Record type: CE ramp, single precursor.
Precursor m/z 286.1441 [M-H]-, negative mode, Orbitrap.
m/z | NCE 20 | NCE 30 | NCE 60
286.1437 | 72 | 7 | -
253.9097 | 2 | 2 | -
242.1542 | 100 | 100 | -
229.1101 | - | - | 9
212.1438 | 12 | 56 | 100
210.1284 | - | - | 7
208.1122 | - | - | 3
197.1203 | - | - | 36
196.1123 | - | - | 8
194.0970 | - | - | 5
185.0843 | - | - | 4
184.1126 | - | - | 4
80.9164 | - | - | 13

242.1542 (C16H20NO-) dominates at low energy and 212.1438 (C15H18N-) at high energy.
1. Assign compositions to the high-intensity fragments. 242.1542 C16H20NO-; 212.1438 C15H18N-; 197.1203 C14H15N-
2. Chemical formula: C17H21NO3
3. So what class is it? Organoheterocyclic compounds > Indoles and derivatives > Indolyl carboxylic acids and derivatives
4. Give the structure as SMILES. C(C)C1(CC(=O)O)OCCc2c1[nH]c1c(CC)cccc21
5. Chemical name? etodolac
